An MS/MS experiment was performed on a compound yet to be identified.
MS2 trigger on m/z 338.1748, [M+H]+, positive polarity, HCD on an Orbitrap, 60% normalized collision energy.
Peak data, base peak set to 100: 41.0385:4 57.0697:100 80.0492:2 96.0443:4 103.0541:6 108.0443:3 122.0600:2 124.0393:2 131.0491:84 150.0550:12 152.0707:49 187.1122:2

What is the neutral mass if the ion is [M+H]+? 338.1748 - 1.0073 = 337.1675 Da.
We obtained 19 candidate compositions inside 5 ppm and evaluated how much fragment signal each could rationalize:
C21H23NO3 -0.8 ppm, 100%
C15H24N5O2P +2.3 ppm, 100%
C14H20FN7O2 +3.8 ppm, 100%
Rather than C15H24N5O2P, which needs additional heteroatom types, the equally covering C21H23NO3 is selected (-0.8 ppm, RDBE 11).
Observed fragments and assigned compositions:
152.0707 C8H10NO2+, loss of C13H14O
150.0550 C8H8NO2+, loss of C13H16O
131.0491 C9H7O+, loss of C12H17NO2
103.0541 C8H7+, loss of C13H17NO3
96.0443 C5H6NO+, loss of C16H18O2
57.0697 C4H9+, loss of C17H15NO3; butyl cation
41.0385 C3H5+, loss of C18H19NO3
Observed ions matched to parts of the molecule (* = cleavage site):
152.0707 *Nc1ccc2c(c1)OCCO2
150.0550 *Nc1ccc2c(c1)OCCO2
131.0491 *C(=O)C=Cc1ccc(*)cc1
103.0541 *C=Cc1ccc(*)cc1
In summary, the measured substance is CC(C)(C)c1ccc(C=CC(=O)Nc2ccc3c(c2)OCCO3)cc1, of composition C21H23NO3.
